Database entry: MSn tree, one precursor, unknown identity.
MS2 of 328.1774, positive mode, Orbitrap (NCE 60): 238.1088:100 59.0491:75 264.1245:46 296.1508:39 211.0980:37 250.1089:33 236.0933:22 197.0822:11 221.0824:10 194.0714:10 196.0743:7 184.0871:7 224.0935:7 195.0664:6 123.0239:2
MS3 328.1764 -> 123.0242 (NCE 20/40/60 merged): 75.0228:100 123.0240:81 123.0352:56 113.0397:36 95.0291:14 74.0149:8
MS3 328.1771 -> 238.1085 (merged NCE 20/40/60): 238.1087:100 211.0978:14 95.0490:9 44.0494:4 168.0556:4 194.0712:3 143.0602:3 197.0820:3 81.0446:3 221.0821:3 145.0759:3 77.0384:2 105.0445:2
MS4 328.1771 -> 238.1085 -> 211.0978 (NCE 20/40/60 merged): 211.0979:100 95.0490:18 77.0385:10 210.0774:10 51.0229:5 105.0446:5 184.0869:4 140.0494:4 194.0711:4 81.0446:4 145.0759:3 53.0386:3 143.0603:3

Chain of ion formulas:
C17H22N5O2+ -(C4H10O2)-> C13H12N5+ -(CHN)-> C12H11N4+
Adduct: [M+H]+
Formula: C17H21N5O2
Smiles: COCCN(CCOC)c1ncnc2c1cnn2-c1ccccc1
Name: N,N-bis(2-methoxyethyl)-1-phenyl-1H-pyrazolo[3,4-d]pyrimidin-4-amine
